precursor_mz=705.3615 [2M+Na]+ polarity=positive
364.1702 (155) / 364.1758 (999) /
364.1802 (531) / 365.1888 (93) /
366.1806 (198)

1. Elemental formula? C18H23N5O2
2. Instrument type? Bruker timsTOF Pro 2
3. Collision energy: 40 eV
4. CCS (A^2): 282.7
